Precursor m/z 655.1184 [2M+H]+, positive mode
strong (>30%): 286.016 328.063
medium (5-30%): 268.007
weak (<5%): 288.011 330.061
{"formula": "C12H13F4NO3S", "instrument": "Bruker timsTOF Pro 2", "collision_energy": "40 eV", "ccs": "218.9"}
